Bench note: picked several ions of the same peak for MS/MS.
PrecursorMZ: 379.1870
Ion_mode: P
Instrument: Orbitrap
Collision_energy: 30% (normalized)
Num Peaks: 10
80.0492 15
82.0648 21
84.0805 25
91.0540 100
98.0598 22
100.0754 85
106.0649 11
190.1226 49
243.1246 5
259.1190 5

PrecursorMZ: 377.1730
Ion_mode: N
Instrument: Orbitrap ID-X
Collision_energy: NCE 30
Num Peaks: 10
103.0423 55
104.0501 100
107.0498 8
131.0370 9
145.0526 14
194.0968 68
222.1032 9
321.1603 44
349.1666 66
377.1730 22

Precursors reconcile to 378.1797 from 379.1870 as [M+H]+, 378.1803 from 377.1730 as [M-H]-.
From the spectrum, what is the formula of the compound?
C20H22N6O2
MS2 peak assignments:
from the [M+H]+ precursor, 190.1226 C12H16NO+; 100.0754 C5H10NO+; 98.0598 C5H8NO+; 91.0540 C7H7+; 84.0805 C5H10N+
Can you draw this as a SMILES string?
O=C(CN1CCC(OCc2ccccc2)C1)Nc1cccc(-c2nn[nH]n2)c1
